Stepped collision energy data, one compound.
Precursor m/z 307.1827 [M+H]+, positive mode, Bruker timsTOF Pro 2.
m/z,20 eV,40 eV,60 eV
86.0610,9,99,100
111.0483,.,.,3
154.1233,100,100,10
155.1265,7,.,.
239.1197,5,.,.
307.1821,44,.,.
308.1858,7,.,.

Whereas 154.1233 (C9H16NO+) is the most intense fragment under gentle conditions, 86.0610 (C4H8NO+) prevails under harsh ones.
Main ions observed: 154.1233 C9H16NO+, 86.0610 C4H8NO+. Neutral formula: C17H23FN2O2. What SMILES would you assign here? Cc1cc(F)cc(NC(=O)C2COCCN2C2CCCC2)c1.
